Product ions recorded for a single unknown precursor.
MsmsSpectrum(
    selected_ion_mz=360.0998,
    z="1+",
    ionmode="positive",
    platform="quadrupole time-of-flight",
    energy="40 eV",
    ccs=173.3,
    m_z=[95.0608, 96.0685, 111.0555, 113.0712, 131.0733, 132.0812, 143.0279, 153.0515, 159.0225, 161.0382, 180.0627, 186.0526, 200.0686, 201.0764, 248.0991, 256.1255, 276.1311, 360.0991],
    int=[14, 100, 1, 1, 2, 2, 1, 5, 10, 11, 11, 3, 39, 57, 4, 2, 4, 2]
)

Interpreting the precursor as [M+H]+ gives M = 360.0998 - 1.0073, i.e. 359.0925 Da.
My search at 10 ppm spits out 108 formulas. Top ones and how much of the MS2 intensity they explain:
C10H14FN9O3S +0.2 ppm, 100%
C12H17F4N3O3S -0.4 ppm, 100%
C11H18N7O3PS -1.2 ppm, 100%
C15H16F3N3O2S +2.8 ppm, 100%
C13H13N9O2S +3.4 ppm, 100%
Candidates C15H16F3N3O2S and C13H13N9O2S share identical fragment coverage; final call C15H16F3N3O2S (+2.8 ppm, RDBE 8).
Fragments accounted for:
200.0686 C10H9F3N+, loss of C5H8N2O2S
161.0382 C5H9N2O2S+, loss of C10H8F3N
159.0225 C5H7N2O2S+, loss of C10H10F3N
96.0685 C5H8N2+, loss of C10H9F3NO2S
95.0608 C5H7N2+, loss of C10H10F3NO2S
Fragmentation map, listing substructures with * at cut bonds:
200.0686 *N1CCCc2c1cccc2C(F)(F)F
161.0382 *S(=O)(=O)c1cnn(C)c1C
159.0225 *S(=O)(=O)c1cnn(C)c1C
96.0685 *c1cnn(C)c1C
The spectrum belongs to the C15H16F3N3O2S compound Cc1c(S(=O)(=O)N2CCCc3c2cccc3C(F)(F)F)cnn1C.
